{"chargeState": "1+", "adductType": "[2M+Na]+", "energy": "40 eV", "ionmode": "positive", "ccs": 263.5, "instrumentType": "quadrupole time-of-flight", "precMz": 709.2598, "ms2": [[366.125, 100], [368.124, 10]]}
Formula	C18H21N3O2S
Precursor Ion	C36H42N6NaO4S2+
